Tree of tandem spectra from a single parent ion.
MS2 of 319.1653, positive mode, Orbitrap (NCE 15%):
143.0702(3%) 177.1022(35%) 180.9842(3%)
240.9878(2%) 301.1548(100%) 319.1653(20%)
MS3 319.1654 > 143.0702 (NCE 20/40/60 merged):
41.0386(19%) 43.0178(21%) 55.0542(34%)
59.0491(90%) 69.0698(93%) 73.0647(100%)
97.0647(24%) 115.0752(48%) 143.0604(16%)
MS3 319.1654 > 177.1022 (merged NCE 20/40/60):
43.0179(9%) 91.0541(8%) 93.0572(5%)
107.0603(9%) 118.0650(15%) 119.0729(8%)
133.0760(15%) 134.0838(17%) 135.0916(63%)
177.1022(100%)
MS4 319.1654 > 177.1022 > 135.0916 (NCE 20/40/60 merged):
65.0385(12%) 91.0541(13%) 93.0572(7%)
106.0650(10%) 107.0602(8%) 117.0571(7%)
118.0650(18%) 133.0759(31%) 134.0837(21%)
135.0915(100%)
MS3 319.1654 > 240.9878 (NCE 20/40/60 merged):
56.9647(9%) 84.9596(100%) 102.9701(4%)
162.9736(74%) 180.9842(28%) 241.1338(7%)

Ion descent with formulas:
C17H23N2O4+ -(C10H12N2O)-> C7H11O3+
C17H23N2O4+ -(C7H10O3)-> C10H13N2O+ -(C2H2O)-> C8H11N2+
- Anyone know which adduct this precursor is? [M+H]+
- Determine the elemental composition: C17H22N2O4
- What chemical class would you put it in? Organoheterocyclic compounds > Indoles and derivatives
- Enter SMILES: C(C)(=O)N1CCc2cc(NC(=O)CC(C)(C)CC(=O)O)ccc21
